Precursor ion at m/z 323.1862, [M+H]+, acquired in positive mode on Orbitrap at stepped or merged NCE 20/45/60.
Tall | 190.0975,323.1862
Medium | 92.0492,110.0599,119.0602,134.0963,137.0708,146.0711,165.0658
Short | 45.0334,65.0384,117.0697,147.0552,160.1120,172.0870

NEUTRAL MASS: 322.1794
PRECURSOR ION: C19H23N4O+
FRAGMENTS: 190.0975 C10H12N3O+; 146.0711 C8H8N3+; 119.0602 C7H7N2+
FORMULA: C19H22N4O
RDBE: 11
GROUPS: amide, tertiary amine, benzene ring, pyrimidine
SMILES: O=C(NCCN1CCc2ccccc2C1)c1cc(C2CC2)ncn1
